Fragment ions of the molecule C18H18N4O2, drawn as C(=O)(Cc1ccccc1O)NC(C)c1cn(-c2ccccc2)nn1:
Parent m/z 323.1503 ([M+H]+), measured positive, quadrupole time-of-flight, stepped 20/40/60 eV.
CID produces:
m/z	Relative
77.0391	0.23
91.0546	0.04
104.0501	0.23
107.0496	0.12
115.0546	0.07
117.0662	0.06
127.0548	0.05
128.0520	0.04
143.0734	0.19
144.0813	1.00
172.0874	0.05
189.1139	0.05
